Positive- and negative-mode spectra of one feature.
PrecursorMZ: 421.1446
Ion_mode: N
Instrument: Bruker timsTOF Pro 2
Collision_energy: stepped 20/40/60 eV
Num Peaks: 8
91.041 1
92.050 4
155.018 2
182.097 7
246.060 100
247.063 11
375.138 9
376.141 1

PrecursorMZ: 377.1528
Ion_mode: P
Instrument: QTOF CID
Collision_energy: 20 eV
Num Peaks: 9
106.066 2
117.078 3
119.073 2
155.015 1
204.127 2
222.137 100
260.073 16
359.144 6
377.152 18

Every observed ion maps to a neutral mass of 376.1464 from 421.1446 as [M+HCOO]-, 376.1455 from 377.1528 as [M+H]+.
Top-ranked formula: C19H24N2O4S. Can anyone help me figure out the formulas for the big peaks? from the [M+H]+ precursor, 359.144 C19H23N2O3S+, 260.073 C14H14NO2S+, 222.137 C12H18N2O2+. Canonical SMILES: Cc1ccc(S(=O)(=O)N(CCC(=O)NC(C)CO)c2ccccc2)cc1.
